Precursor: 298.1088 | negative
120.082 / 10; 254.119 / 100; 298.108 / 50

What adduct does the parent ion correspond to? [M-H]-
Formulas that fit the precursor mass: C17H17NO4 (+1.1 ppm), C15H19F2NOS (+1.8 ppm), C15H14FN5O (-7.2 ppm), C15H16F3NO2 (+9.2 ppm), C17H18ClN3 (-9.5 ppm); 33 CHNOPSFCl formulas within 10 ppm
Which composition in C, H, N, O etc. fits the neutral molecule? C17H17NO4
Formula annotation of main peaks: 254.119 C16H16NO2-, 120.082 C8H10N-
Which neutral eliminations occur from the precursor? CO2 (carbon dioxide) to 254.119
DBE: 10
Proposed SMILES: Cc1cc(C)c(C(=O)O)cc1NC(=O)Cc1ccc(O)cc1
Compound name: 5-[2-(4-hydroxyphenyl)acetamido]-2,4-dimethylbenzoic acid
Instrument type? Bruker timsTOF Pro 2
Which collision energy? 20 eV
Collision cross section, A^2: 163.2
